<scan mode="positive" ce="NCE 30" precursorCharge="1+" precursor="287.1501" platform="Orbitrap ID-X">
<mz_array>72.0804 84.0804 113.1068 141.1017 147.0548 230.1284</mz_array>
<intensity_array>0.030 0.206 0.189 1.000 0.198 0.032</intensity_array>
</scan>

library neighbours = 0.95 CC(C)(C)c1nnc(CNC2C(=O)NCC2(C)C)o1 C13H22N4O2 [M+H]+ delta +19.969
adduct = [M+H]+
formula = C15H18N4O2
fragments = 230.1284 C13H16N3O+; 147.0548 C8H7N2O+; 141.1017 C7H13N2O+; 113.1068 C6H13N2+; 84.0804 C5H10N+
smiles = CC1(C)CNC(=O)C1NCc1nnc(-c2ccccc2)o1
name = 4,4-dimethyl-3-{[(5-phenyl-1,3,4-oxadiazol-2-yl)methyl]amino}pyrrolidin-2-one
